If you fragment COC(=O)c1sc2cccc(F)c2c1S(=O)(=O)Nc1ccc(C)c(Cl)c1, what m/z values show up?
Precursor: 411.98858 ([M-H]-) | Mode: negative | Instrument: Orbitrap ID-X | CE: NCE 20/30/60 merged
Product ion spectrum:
- Big peaks: 151.00094 [C8H4FS-]	269.00574	328.01920	348.02532	411.98766
- Mid-size peaks: 151.99630	165.98784	315.99891
